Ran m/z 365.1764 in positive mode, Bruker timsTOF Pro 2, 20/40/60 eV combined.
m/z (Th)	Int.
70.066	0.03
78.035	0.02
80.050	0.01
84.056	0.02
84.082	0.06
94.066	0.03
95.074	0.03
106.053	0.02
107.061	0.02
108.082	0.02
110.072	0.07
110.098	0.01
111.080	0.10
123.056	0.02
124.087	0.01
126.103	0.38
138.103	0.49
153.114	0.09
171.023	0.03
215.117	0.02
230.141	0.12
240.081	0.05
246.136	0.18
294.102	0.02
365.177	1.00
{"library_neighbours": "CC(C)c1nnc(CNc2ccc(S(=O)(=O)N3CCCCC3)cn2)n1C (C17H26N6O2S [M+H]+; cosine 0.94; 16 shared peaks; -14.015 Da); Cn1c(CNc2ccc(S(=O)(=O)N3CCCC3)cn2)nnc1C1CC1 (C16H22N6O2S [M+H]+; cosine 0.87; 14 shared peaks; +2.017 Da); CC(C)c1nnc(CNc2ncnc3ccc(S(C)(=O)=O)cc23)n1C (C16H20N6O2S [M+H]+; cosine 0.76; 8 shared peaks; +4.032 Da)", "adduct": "[M+H]+", "formula": "C16H24N6O2S", "diagnostic_ions": "70.066 = pyrrolinium (proline/pyrrolidine immonium)", "groups": "sulfonamide; pyridine; pyrrolidine", "smiles": "C1CCN(S(=O)(=O)c2ccc(NCc3nnc(C(C)C)n3C)nc2)C1"}
